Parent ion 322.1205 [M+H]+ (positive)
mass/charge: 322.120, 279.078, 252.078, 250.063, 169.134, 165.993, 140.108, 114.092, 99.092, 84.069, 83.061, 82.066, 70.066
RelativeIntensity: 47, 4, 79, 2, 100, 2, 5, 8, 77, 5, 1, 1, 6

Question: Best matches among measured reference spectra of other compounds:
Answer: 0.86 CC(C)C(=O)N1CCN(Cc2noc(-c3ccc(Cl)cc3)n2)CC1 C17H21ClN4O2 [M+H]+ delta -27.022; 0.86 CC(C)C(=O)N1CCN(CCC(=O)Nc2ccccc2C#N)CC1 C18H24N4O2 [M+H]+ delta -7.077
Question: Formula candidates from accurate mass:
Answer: C15H22ClF2NS (+0.8 ppm), C13H18F3N3OS (+3.0 ppm), C12H20FN3O4S (-8.2 ppm); 53 CHNOPSFCl formulas within 10 ppm
Question: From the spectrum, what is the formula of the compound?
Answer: C13H18F3N3OS
Question: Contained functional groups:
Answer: amide; tertiary amine; piperazine; thiazole; trifluoromethyl
Question: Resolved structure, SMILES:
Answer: CC(C)C(=O)N1CCN(Cc2nc(C(F)(F)F)cs2)CC1
Question: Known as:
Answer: 2-methyl-1-(4-{[4-(trifluoromethyl)-1,3-thiazol-2-yl]methyl}piperazin-1-yl)propan-1-one
Question: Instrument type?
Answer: Bruker timsTOF Pro 2
Question: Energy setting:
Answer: 20/40/60 eV combined
Question: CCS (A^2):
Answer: 175.6
